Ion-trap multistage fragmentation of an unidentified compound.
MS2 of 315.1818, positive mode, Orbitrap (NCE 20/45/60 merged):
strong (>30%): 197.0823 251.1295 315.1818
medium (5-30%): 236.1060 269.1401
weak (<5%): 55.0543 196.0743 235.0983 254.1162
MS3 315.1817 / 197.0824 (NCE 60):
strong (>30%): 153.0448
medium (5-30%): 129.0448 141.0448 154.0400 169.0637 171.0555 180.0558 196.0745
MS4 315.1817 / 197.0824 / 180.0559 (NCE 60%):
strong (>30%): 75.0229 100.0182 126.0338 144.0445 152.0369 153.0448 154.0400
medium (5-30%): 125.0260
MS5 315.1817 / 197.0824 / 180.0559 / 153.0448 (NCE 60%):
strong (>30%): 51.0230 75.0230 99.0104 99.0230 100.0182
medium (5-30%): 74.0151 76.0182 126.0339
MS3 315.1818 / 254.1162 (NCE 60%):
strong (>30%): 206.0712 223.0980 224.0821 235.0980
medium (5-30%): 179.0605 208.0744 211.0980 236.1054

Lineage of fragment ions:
C17H23N4O2+, minus C6H14O2 gives C11H9N4+, minus H3N gives C11H6N3+, minus CHN gives C10H5N2+
C17H23N4O2+, minus C3H9O gives C14H14N4O+
Adduct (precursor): [M+H]+. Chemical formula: C17H22N4O2. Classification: Quinolines and derivatives / Imidazoquinolines. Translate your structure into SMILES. CCOCc1nc2c(N)nc3ccccc3c2n1CC(C)(C)O.
